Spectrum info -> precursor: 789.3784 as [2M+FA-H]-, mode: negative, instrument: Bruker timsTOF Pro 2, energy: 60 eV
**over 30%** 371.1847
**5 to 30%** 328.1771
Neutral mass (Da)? 372.1910. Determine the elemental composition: C18H24N6O3. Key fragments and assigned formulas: 371.1847 C18H23N6O3-. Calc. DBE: 10.
